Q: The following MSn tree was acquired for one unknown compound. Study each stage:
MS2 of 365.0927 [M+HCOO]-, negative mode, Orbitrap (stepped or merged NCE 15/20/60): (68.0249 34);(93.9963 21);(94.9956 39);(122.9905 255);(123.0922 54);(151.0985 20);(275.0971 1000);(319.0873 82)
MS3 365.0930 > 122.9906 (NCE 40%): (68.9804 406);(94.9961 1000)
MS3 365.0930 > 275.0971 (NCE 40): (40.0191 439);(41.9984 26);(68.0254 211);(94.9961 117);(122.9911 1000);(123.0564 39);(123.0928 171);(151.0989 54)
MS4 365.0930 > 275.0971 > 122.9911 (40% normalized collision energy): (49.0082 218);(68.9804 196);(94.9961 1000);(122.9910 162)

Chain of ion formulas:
C15H17N4O5S- -(C9H14N4O4)-> C6H3OS-
C15H17N4O5S- -(C2H2O4)-> C13H15N4OS- -(C7H12N4)-> C6H3OS-
Formula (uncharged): C14H16N4O3S
Deduced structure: O=C(O)c1cn(C2CCCN(C(=O)Cc3ccsc3)C2)nn1
